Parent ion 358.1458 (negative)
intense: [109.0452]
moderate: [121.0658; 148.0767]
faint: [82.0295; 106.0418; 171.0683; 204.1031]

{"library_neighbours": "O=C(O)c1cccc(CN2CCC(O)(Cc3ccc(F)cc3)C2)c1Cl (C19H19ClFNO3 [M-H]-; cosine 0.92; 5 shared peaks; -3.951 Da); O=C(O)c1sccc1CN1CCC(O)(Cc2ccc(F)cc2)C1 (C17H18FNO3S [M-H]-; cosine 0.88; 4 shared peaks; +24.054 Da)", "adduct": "[M-H]-", "candidate_formulas": "C20H22FNO4 (-0.6 ppm), C23H21NO3 (+2.6 ppm), C15H25F4NO2S (-3.2 ppm), C10H24Cl2FN9 (+4.2 ppm); 66 CHNOPSFCl formulas within 10 ppm", "formula": "C20H22FNO4", "rdbe": "10", "smiles": "C(=O)(O)C(c1cccc(OC)c1)N1CCC(O)(Cc2ccc(F)cc2)C1", "instrument": "Bruker timsTOF Pro 2", "collision_energy": "40 eV", "ccs": "259.2"}
